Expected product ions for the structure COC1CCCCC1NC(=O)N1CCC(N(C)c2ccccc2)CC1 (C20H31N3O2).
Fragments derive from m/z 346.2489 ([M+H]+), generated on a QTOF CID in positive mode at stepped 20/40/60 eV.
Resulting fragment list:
84.0812 : 0.55
108.0814 : 0.05
110.0605 : 0.03
131.0736 : 0.03
132.0813 : 0.15
146.0970 : 0.16
172.1129 : 0.03
189.1030 : 0.42
191.1547 : 0.13
207.1502 : 0.03
217.1340 : 0.07
239.1760 : 0.12
314.2234 : 0.07
346.2493 : 1.00
